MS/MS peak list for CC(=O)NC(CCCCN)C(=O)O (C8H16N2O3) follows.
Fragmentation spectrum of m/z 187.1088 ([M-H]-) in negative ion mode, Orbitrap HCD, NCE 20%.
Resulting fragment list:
58.029;2% 143.118;12% 145.097;100% 187.108;43%
